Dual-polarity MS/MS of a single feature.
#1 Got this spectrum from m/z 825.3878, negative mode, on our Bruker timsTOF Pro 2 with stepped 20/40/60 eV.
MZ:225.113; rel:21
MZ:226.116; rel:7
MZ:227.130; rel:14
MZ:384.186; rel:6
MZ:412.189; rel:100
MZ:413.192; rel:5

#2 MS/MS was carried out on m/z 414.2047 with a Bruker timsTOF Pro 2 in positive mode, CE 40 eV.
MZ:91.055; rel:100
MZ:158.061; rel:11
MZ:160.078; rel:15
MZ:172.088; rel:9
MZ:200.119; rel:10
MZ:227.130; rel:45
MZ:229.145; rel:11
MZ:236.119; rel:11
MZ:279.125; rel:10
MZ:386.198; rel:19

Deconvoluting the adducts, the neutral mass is 413.1975 from 825.3878 as [2M-H]-, 413.1974 from 414.2047 as [M+H]+.
{"formula": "C23H23N7O", "fragments": "from the [M+H]+ precursor, 229.145 C13H17N4+; 227.130 C13H15N4+; 200.119 C12H14N3+; 172.088 C10H10N3+; 91.055 C7H7+", "smiles": "O=C(c1cn(Cc2ccccc2)nn1)N1CCCC(c2n[nH]c(-c3ccccc3)n2)C1"}
